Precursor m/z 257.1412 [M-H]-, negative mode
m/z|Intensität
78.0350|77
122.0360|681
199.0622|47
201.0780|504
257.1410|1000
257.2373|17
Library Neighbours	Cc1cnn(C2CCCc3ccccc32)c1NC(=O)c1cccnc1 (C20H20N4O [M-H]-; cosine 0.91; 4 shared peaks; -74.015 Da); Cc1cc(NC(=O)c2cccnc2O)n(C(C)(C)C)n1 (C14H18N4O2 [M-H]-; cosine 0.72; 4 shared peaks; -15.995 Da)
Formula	C14H18N4O
Fragments	201.0780 C10H9N4O-, 199.0622 C10H7N4O-, 122.0360 C5H4N3O-, 78.0350 C5H4N-
Name	N-(1-tert-butyl-3-methyl-1H-pyrazol-5-yl)pyridine-3-carboxamide
Smiles	Cc1cc(NC(=O)c2cccnc2)n(C(C)(C)C)n1
Instrument	Bruker timsTOF Pro 2
Collision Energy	20/40/60 eV combined
Ccs	164.8
